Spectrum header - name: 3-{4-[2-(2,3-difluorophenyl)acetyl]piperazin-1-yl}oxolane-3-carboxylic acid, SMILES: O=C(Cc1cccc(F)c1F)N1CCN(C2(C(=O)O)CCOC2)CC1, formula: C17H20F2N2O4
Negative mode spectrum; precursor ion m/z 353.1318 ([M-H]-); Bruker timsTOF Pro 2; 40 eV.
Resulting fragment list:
MZ = { 123.093, 125.108, 127.036, 153.016, 199.109 };
ab = { 3, 19, 90, 89, 100 };
ann = ["C7H11N2-", "C7H13N2-", "C7H5F2-", "C8H3F2O-", "C9H15N2O3-"]
Collision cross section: 179.3
